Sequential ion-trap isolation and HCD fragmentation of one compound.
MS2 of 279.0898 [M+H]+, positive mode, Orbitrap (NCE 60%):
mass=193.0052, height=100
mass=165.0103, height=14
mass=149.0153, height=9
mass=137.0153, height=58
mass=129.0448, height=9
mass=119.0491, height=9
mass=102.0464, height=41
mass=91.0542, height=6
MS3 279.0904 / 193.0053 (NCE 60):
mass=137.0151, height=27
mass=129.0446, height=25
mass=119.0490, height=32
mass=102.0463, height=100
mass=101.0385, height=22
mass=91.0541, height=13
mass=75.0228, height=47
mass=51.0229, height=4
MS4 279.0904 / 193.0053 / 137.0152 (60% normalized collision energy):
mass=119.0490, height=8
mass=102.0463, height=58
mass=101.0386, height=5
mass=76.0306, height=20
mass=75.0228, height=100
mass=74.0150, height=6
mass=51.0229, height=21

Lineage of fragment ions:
C14H16ClN2O2+, minus C4H10N2 gives C10H6ClO2+, minus C2O2 gives C8H6Cl+
FORMULA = C14H15ClN2O2
SMILES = Cc1c(C(=O)N2CCNCC2)oc2c(Cl)cccc12
